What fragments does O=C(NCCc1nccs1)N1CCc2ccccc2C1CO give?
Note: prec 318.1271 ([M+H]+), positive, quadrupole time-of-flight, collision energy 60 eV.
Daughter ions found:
(112.0219,1.000) <C5H6NS+>;(129.0701,0.585) <C10H9+>;(128.0623,0.501) <C10H8+>;(117.0702,0.455) <C9H9+>;(91.0546,0.430) <C7H7+>;(119.0859,0.339) <C9H11+>;(127.0547,0.208) <C10H7+>;(115.0546,0.203) <C9H7+>;(130.0686,0.169);(100.0212,0.168) <C4H6NS+>;(155.0280,0.149) <C6H7N2OS+>;(146.0970,0.144) <C10H12N+>;(131.0732,0.143) <C9H9N+>;(103.0545,0.100) <C8H7+>;(99.0138,0.083) <C4H5NS+>;(104.0617,0.071) <C8H8+>
